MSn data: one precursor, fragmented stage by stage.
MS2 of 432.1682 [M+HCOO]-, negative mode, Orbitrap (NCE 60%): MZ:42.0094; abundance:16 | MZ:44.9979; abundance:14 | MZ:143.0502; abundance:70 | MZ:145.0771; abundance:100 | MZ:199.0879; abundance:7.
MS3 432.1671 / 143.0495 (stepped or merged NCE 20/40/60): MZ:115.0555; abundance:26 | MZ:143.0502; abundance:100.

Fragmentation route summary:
C23H22N5O4-, minus C13H15N5O3 gives C10H7O-
- What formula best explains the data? C22H21N5O2
- SMILES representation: Cc1ccc(-n2nnnc2CNC(=O)COc2ccc3ccccc3c2)cc1C
